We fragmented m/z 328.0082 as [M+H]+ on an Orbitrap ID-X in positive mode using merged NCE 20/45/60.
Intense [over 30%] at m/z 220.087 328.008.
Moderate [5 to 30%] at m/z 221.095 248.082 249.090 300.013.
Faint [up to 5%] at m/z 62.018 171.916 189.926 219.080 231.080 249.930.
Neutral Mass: 327.0007
Formula: C15H10BrN3O
Precursor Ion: C15H11BrN3O+
Fragments: 300.013 C14H11BrN3+, 249.090 C15H11N3O+, 248.082 C15H10N3O+, 221.095 C14H11N3+, 220.087 C14H10N3+
Smiles: O=C1Cc2c([nH]c3ccc(Br)cc23)-c2ncccc2N1
Name: 1-Azakenpaullone
